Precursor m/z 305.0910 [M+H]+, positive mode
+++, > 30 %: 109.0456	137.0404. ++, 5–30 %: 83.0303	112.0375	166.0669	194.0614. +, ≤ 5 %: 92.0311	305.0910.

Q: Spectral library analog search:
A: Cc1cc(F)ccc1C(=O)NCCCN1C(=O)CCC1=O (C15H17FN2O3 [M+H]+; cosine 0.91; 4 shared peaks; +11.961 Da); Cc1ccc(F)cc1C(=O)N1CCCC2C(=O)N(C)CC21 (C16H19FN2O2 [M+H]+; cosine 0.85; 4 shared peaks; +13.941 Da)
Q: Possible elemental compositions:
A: C13H12F4N2O2 (+0.8 ppm), C8H15F3N4O3S (+6.7 ppm), C12H20Cl2F2O2 (+9.5 ppm), C8H13FN8O2S (-9.5 ppm); 61 CHNOPSFCl formulas within 10 ppm
Q: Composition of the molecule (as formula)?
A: C13H12F4N2O2
Q: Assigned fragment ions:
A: 194.0614 C10H9FNO2+; 112.0375 C3H5F3N+
Q: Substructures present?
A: amide; lactam; benzene ring; trifluoromethyl; aryl fluoride
Q: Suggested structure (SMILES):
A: Cc1cc(F)cc(C(=O)N2CC(=O)N(CC(F)(F)F)C2)c1
Q: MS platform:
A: Bruker timsTOF Pro 2
Q: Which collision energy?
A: stepped 20/40/60 eV
Q: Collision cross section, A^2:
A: 166.4
